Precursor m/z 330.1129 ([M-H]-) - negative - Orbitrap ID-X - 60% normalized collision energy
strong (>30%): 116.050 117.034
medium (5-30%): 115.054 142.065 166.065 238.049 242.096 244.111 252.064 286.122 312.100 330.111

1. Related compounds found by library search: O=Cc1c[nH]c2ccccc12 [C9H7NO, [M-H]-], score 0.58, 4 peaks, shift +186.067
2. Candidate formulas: C12H27FNO2PS2 (-0.9 ppm), C21H17NO3 (-2.0 ppm), C13H19ClFN5O2 (-2.9 ppm), C14H23ClN3O2P (-4.4 ppm); 30 CHNOPSFCl formulas within 5 ppm
3. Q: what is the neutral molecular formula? C21H17NO3
4. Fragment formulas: 286.122 C20H16NO-; 242.096 C18H12N-; 166.065 C12H8N-; 142.065 C10H8N-; 115.054 C9H7-
5. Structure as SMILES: O=C1CC(c2ccccc2)Cc2[nH]c(=O)c(-c3ccccc3)c(O)c21
